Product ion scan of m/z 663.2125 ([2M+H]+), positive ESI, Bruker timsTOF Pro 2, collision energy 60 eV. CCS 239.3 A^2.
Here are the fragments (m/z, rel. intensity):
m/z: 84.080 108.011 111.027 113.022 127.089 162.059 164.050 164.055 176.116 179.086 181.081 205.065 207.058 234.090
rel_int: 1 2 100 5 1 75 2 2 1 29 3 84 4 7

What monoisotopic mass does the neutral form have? 331.1024
Determine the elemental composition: C13H21N3O3S2
Compound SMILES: Cc1ccsc1CNC(=O)NC1CCCN(S(C)(=O)=O)C1
What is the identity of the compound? 1-(1-methanesulfonylpiperidin-3-yl)-3-[(3-methylthiophen-2-yl)methyl]urea
